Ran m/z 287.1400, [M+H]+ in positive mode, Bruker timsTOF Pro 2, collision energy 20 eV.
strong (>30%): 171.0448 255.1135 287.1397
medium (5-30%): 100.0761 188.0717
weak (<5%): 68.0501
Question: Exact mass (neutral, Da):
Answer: 286.1317
Question: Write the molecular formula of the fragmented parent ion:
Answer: C16H19N2O3+
Question: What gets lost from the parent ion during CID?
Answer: CH4O (methanol) to 255.1135
Question: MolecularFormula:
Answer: C16H18N2O3
Question: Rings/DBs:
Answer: 9
Question: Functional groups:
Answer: amide; methoxy; secondary amine; benzene ring; pyrrolidine; furan
Question: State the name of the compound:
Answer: 3-(furan-3-yl)-N-(4-methoxypyrrolidin-3-yl)benzamide
Question: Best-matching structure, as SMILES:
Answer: COC1CNCC1NC(=O)c1cccc(-c2ccoc2)c1
